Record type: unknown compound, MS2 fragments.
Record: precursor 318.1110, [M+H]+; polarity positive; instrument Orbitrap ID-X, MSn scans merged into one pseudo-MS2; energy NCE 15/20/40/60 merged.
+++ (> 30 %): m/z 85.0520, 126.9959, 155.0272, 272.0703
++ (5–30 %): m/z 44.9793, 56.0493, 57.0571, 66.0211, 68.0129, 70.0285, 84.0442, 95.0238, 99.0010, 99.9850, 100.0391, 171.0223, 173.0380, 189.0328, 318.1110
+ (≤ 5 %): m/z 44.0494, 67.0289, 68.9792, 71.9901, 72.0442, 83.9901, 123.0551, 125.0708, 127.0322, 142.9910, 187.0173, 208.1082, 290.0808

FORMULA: C12H19N3O5S
GROUPS: ester; sulfonamide; morpholine; pyrazole
SMILES: CCOC(=O)c1cn(CC)nc1S(=O)(=O)N1CCOCC1
NAME: ethyl 1-ethyl-3-(morpholin-4-ylsulfonyl)-1H-pyrazole-4-carboxylate
